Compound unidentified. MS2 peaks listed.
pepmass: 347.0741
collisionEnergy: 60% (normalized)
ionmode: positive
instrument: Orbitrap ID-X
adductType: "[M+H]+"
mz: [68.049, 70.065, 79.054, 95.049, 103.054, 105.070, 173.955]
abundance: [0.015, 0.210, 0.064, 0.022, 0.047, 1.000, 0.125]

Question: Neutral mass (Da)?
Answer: 346.0681
Question: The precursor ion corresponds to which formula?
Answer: C17H20BrN2O+
Question: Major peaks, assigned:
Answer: 173.955 C5H5BrNO+; 105.070 C8H9+; 103.054 C8H7+; 79.054 C6H7+; 70.065 C4H8N+
Question: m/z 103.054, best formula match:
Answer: C8H7+
Question: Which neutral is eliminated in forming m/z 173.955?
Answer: C12H15N
Question: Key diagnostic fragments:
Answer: 70.065 = pyrrolinium (proline/pyrrolidine immonium)
Question: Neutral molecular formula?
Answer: C17H19BrN2O
Question: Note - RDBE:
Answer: 9
Question: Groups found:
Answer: tertiary amine; benzene ring; pyridine; pyrrolidine; aryl bromide
Question: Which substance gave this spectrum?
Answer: 3-bromo-4-{[1-(1-phenylethyl)pyrrolidin-3-yl]oxy}pyridine
Question: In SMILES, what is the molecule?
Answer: CC(c1ccccc1)N1CCC(Oc2ccncc2Br)C1
